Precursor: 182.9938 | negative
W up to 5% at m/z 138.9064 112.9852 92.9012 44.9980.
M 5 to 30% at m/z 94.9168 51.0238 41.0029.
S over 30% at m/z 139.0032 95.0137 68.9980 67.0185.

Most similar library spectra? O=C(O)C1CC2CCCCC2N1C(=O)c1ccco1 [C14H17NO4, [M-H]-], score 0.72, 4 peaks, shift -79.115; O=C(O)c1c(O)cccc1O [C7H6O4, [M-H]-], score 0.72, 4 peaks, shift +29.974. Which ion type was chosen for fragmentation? [M-H]-. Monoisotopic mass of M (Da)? 184.0008. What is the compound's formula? C7H4O6. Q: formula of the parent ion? C7H3O6-. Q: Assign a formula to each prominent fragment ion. 139.0032 C6H3O4-, 95.0137 C5H3O2-, 67.0185 C4H3O-, 51.0238 C4H3-. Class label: Pyrans / Pyranones and derivatives. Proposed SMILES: O=C(O)c1cc(=O)cc(C(=O)O)o1. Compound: Chelidonic acid. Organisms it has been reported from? Chelidonium majus. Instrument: Orbitrap ID-X, MSn scans merged into one pseudo-MS2. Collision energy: NCE 15/20/40/60 merged.
